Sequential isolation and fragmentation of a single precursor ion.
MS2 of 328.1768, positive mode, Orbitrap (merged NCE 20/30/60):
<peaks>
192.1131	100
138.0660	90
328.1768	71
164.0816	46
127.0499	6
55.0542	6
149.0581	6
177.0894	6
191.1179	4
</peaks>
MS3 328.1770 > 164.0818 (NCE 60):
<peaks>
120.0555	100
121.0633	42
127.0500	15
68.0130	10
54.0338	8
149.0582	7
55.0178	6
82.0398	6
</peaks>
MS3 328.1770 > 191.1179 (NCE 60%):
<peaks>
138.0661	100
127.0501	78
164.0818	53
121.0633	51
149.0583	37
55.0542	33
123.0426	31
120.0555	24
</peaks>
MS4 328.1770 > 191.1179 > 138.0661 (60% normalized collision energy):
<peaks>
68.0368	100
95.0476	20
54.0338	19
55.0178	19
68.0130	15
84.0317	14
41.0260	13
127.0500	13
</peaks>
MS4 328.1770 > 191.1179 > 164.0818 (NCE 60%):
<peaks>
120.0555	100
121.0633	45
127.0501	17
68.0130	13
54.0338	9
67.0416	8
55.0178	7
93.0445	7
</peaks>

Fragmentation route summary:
C17H22N5O2+ -(C9H12N2O)-> C8H10N3O+
C17H22N5O2+ -(C6H7N3O)-> C11H15N2O+
ADDUCT	[M+H]+
FORMULA	C17H21N5O2
SMILES	COc1cnc(N2CCC(COc3ccc(C4CC4)nn3)C2)nc1
